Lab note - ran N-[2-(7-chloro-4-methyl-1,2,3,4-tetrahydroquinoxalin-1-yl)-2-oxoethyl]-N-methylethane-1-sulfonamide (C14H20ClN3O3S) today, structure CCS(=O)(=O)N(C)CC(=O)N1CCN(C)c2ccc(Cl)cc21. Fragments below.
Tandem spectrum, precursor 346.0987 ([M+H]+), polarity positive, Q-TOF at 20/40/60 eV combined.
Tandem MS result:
136.0431:999
167.0370:123
181.0531:53
182.0604:135
195.0686:222
210.0559:55
253.0981:36
346.0990:189
Collision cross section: 169.6
